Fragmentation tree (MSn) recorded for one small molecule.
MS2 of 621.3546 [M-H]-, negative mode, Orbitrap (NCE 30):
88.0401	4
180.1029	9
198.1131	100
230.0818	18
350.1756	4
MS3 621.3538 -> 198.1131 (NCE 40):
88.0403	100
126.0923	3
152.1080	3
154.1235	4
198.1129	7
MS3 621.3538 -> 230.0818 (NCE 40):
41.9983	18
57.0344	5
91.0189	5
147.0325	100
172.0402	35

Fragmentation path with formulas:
C36H49N2O7- -(C26H33NO4)-> C10H16NO3-
FORMULA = C36H50N2O7
CLASS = Phenylpropanoids and polyketides / Macrolactams
NP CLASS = Polyketides / Macrolides / Ansa macrolides
SMILES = COC1C=CC=CC=CCC(OC(=O)C(C)NC(=O)C2CCCCC2)C(C)C(O)C(C)=CCCc2cc(O)cc(c2)NC(=O)C1
NAME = Trienomycin A
